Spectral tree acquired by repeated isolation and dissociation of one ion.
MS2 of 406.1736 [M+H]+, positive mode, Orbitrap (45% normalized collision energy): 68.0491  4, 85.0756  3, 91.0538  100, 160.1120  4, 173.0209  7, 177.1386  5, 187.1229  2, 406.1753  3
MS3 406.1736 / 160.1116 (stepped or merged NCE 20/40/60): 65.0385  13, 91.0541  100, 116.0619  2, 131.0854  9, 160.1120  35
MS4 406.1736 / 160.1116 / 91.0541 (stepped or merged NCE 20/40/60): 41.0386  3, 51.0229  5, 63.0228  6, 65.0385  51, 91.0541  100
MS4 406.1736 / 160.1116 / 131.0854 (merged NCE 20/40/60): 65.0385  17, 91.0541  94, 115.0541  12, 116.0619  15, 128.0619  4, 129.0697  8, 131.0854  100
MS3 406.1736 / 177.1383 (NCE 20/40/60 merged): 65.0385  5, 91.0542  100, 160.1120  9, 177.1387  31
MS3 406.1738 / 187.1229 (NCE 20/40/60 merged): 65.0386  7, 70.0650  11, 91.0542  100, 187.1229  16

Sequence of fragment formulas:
C21H23F3N3O2+, minus C10H9F3N2O2 gives C11H14N+, minus C4H7N gives C7H7+
C21H23F3N3O2+, minus C10H9F3N2O2 gives C11H14N+, minus CH3N gives C10H11+
C21H23F3N3O2+, minus C10H6F3NO2 gives C11H17N2+
C21H23F3N3O2+, minus C9H8F3NO2 gives C12H15N2+
formula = C21H22F3N3O2
smiles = O=C(CNC(=O)c1cccc(C(F)(F)F)c1)NC1CCN(Cc2ccccc2)C1
